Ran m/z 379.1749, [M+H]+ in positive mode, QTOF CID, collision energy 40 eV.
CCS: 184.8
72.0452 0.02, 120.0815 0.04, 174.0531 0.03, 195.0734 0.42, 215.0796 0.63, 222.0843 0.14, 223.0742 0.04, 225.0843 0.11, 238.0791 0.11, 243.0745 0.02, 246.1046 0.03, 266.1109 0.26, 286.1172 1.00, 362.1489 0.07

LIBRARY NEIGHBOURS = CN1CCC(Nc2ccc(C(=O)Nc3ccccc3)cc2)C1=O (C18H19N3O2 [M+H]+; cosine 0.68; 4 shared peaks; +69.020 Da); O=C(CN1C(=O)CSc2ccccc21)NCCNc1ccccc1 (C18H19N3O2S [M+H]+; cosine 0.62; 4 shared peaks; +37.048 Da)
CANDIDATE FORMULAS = C12H28ClFN4O6 (-1.4 ppm), C19H21F3N4O (+2.3 ppm), C16H25F3N4OS (-6.6 ppm), C15H28Cl2N6O (-6.7 ppm), C16H30N2O4S2 (+7.7 ppm); 88 CHNOPSFCl formulas within 10 ppm
FORMULA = C19H21F3N4O
FRAGMENTS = 286.1172 C13H15F3N3O+; 215.0796 C10H10F3N2+; 195.0734 C10H9F2N2+
SMILES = Cc1nc2c(c(C(F)(F)F)n1)CC(C(=O)NCCNc1ccccc1)CC2
NAME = 2-methyl-N-[2-(phenylamino)ethyl]-4-(trifluoromethyl)-5,6,7,8-tetrahydroquinazoline-6-carboxamide
